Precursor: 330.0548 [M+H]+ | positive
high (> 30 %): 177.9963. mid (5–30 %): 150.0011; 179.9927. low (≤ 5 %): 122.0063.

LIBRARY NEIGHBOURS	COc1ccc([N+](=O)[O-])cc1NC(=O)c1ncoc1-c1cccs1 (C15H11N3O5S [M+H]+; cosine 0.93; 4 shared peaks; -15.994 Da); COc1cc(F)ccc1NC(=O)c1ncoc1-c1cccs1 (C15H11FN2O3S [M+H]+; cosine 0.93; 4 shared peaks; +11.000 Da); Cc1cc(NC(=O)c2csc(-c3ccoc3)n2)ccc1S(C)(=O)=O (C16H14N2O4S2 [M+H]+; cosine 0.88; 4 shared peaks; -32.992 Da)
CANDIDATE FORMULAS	C15H11N3O4S (+1.5 ppm), C16H4FN7O (+4.2 ppm), C11H11N3O9 (-6.1 ppm), C9H13ClF5NO4 (+6.7 ppm); 82 CHNOPSFCl formulas within 10 ppm
FORMULA	C15H11N3O4S
FRAGMENTS	177.9963 C8H4NO2S+; 150.0011 C7H4NOS+
RDBE	12
GROUPS	amide, nitro, benzene ring, thiophene
SMILES	Cc1ccc([N+](=O)[O-])cc1NC(=O)c1ncoc1-c1cccs1
INSTRUMENT	Bruker timsTOF Pro 2
COLLISION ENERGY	20 eV
CCS	173.9
